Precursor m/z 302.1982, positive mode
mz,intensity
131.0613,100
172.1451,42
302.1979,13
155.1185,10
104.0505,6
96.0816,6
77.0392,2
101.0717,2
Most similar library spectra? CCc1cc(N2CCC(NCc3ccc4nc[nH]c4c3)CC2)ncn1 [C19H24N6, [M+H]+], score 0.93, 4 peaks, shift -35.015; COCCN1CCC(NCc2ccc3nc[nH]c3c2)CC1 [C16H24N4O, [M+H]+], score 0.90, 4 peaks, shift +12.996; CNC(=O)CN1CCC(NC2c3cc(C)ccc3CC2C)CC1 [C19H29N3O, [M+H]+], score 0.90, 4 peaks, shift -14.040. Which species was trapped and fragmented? [M+H]+. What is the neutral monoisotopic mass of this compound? 301.1903. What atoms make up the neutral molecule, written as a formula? C16H23N5O. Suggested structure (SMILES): CNC(=O)CN1CCC(NCc2ccc3[nH]cnc3c2)CC1. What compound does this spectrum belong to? 2-(4-{[(1H-1,3-benzodiazol-5-yl)methyl]amino}piperidin-1-yl)-N-methylacetamide. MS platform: Bruker timsTOF Pro 2. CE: stepped 20/40/60 eV. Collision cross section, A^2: 174.6.
